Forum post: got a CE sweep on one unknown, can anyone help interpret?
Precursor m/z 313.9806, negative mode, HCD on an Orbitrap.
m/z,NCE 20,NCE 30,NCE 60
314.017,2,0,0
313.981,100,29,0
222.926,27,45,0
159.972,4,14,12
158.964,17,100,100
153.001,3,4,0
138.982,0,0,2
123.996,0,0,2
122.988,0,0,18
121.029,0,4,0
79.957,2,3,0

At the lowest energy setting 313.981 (C13H10Cl2NO2S-) is the base peak; at the highest, 158.964 (C6H3Cl2N-) is.
1. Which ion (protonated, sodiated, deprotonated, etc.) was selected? [M-H]-
2. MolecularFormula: C13H11Cl2NO2S
3. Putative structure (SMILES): Clc1cc(Cl)ccc1NS(=O)(=O)Cc1ccccc1
4. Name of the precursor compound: N-(2,4-dichlorophenyl)-1-phenylmethanesulfonamide
